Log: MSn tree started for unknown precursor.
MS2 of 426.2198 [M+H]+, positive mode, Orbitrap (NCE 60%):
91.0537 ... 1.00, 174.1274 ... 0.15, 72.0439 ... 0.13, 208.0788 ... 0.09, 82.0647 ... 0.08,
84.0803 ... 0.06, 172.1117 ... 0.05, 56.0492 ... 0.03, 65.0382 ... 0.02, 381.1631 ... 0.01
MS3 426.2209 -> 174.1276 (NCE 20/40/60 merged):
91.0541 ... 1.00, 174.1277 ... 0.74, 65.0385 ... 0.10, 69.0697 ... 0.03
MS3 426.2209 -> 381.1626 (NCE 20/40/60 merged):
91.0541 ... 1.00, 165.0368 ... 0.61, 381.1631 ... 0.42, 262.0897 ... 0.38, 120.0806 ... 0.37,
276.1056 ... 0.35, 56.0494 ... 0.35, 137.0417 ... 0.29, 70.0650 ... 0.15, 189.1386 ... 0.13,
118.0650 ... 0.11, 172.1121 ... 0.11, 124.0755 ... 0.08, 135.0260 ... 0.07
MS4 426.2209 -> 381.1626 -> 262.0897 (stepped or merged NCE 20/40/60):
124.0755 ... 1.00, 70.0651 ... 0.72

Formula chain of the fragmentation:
C24H32N3O2S+ -(C12H16N2O2S)-> C12H16N+
C24H32N3O2S+ -(C2H7N)-> C22H25N2O2S+ -(C8H9N)-> C14H16NO2S+
What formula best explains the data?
C24H31N3O2S
Report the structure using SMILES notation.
c12sc(C(=O)N(C)C)cc1CC(C(=O)NC1CCN(Cc3ccccc3)CC1)CC2
Compound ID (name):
N5-(1-BENZYLPIPERIDIN-4-YL)-N2,N2-DIMETHYL-4,5,6,7-TETRAHYDRO-1-BENZOTHIOPHENE-2,5-DICARBOXAMIDE
